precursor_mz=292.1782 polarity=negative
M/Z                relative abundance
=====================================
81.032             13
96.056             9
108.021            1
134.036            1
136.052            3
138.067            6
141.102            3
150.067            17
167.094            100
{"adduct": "[M-H]-", "formula": "C14H23N5O2", "fragments": "167.094 C7H11N4O-, 150.067 C7H8N3O-, 141.102 C7H13N2O-, 138.067 C6H8N3O-, 96.056 C4H6N3-", "smiles": "Cn1ccc(NC(=O)CCNC(=O)NC2CCCCC2)n1", "instrument": "Bruker timsTOF Pro 2", "collision_energy": "20/40/60 eV combined", "ccs": "172.7"}
